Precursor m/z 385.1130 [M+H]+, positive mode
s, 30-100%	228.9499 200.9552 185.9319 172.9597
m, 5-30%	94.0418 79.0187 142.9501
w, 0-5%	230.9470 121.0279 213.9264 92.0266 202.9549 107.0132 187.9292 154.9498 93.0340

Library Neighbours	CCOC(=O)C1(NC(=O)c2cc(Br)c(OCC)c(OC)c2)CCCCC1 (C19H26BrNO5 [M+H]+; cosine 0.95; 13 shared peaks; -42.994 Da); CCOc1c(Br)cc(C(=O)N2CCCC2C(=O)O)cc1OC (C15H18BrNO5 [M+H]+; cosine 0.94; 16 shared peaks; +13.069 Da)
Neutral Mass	384.1049
Formula	C17H25BrN2O3
Fragments	228.9499 C8H6BrO3+, 200.9552 C7H6BrO2+, 172.9597 C6H6BrO+, 94.0418 C6H6O+, 79.0187 C5H3O+
Smiles	CCCOc1c(Br)cc(C(=O)N2CCCC(NC)C2)cc1OC
Name	1-(3-bromo-5-methoxy-4-propoxybenzoyl)-N-methylpiperidin-3-amine
Instrument	Bruker timsTOF Pro 2
Collision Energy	60 eV
Ccs	191.2
